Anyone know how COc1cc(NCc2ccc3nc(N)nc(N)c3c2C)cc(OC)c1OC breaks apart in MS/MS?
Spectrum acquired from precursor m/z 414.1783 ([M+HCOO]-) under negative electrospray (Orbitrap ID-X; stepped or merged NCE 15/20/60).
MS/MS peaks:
HIGH (>30%)	152.0349 / 368.1713 [C19H22N5O3-]
MID (5-30%)	44.9977 / 167.0583 / 185.0824
LOW (<5%)	143.0610 [C9H7N2-] / 182.0813
